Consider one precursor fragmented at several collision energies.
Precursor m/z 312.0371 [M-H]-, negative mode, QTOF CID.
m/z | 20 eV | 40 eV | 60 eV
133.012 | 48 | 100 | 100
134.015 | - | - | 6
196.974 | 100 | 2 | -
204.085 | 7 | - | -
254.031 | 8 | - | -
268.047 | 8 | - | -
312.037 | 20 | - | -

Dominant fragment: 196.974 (C8H5O2S2-) at low energy, 133.012 (C8H5S-) at high energy.
Q: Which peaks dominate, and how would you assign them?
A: 196.974 C8H5O2S2-, 133.012 C8H5S-
Q: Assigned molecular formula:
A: C13H15NO4S2
Q: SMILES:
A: c1(S(=O)(=O)N(CCC)CC(=O)O)csc2ccccc12
Q: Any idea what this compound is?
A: 2-(N-propyl-1-benzothiophene-3-sulfonamido)acetic acid
